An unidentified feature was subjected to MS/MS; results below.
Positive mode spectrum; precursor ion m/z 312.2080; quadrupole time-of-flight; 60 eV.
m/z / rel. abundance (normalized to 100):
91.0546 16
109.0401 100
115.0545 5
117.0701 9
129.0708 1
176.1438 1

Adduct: [M+H]+
Formula: C19H25N3O
Groups: amide; benzene ring; piperidine; pyrazole
Smiles: CCn1nc(C)cc1C(=O)N1CCC(c2ccccc2)C(C)C1
